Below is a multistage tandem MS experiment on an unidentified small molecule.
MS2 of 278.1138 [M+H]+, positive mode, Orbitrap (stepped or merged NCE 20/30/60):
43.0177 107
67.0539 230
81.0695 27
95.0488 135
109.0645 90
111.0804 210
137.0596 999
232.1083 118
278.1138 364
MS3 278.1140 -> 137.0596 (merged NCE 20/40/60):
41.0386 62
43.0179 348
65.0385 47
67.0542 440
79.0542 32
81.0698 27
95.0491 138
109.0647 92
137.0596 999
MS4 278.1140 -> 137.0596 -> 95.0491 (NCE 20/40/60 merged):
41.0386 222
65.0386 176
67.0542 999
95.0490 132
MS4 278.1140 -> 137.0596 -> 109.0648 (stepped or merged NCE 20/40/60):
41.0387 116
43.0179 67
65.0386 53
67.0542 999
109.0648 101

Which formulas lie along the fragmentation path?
C13H16N3O4+ -(C5H7N3O2)-> C8H9O2+ -(C2H2O)-> C6H7O+
C13H16N3O4+ -(C5H7N3O2)-> C8H9O2+ -(CO)-> C7H9O+
1. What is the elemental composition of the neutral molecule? C13H15N3O4
2. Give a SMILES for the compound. Cc1oc(C)c(C(=O)Nc2cnn(CC(=O)O)c2)c1C
3. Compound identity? 2-[4-(2,4,5-trimethylfuran-3-amido)-1H-pyrazol-1-yl]acetic acid
